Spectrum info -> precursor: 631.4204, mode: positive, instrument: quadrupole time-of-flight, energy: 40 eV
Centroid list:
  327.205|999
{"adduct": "[2M+Na]+", "neutral_mass": "304.2151", "formula": "C18H28N2O2", "precursor_ion": "C36H56N4NaO4+", "rdbe": "6"}
